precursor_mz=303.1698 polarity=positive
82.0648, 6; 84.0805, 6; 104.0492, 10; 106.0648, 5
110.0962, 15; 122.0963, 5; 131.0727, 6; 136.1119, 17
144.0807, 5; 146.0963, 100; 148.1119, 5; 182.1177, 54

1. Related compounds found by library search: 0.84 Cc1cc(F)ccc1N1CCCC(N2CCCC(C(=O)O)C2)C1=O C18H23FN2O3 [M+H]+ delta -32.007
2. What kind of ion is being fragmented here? [M+H]+
3. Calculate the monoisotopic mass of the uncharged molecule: 302.1630
4. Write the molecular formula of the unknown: C17H22N2O3
5. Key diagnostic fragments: 84.0805 = tetrahydropyridinium (piperidine type)
6. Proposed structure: O=C(O)C1CCCN(C2CCCN(c3ccccc3)C2=O)C1
7. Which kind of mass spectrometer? Orbitrap ID-X
8. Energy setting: 60% (normalized)
